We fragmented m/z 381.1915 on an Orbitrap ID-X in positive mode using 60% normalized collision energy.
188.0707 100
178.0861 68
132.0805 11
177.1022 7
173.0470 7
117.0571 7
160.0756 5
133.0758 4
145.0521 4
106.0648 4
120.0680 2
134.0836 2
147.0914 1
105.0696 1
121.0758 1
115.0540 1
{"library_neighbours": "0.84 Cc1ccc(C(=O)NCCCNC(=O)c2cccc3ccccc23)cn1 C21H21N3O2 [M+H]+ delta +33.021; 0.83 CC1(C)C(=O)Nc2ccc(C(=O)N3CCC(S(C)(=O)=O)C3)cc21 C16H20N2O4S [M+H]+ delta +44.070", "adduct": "[M+H]+", "formula": "C21H24N4O3", "fragments": "188.0707 C11H10NO2+; 177.1022 C10H13N2O+; 173.0470 C10H7NO2+; 132.0805 C9H10N+; 117.0571 C8H7N+", "smiles": "c1cc(C(=O)NCc2cccc(N3CCOCC3)n2)cc2c1C(C)(C)C(=O)N2", "name": "3,3-dimethyl-N-{[6-(morpholin-4-yl)pyridin-2-yl]methyl}-2-oxo-2,3-dihydro-1H-indole-6-carboxamide"}
